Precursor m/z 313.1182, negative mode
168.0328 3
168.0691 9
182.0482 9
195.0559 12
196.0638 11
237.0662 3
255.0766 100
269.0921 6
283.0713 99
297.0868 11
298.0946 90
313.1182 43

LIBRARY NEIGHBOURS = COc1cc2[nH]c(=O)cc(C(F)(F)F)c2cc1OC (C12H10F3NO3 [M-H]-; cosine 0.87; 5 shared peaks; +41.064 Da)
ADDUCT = [M-H]-
FORMULA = C17H18N2O4
NEUTRAL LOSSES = CH3 (a methyl radical) to 298.0946
GROUPS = ester, methoxy, benzene ring, pyridine, indole
SMILES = c1nc(C(=O)OC)c(CC)c2c1[nH]c1cc(OC)c(OC)cc12
NAME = DMCM
INSTRUMENT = Orbitrap ID-X, MSn scans merged into one pseudo-MS2
COLLISION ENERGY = NCE 20/30/40/60 merged
